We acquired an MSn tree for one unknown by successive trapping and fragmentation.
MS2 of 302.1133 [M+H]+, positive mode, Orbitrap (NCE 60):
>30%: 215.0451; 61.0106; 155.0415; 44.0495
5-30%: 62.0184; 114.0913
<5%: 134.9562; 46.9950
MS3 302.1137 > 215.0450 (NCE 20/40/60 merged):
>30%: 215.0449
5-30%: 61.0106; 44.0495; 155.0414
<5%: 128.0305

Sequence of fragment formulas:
C13H18F2N3OS+ -(C4H9NO)-> C9H9F2N2S+
Formula: C13H17F2N3OS
Smiles: Fc1cc(F)cc(NC(=S)NCCN2CCOCC2)c1
